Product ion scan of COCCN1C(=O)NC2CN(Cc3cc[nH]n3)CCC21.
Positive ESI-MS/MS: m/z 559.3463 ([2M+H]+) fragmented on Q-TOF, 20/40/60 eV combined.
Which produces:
MINOR, up to 5%: 162.102 [C9H12N3+] 168.112 [C8H14N3O+]
MODERATE, 5 to 30%: 200.140 [C9H18N3O2+] 248.150 [C12H18N5O+]
MAJOR, over 30%: 280.178 [C13H22N5O2+]
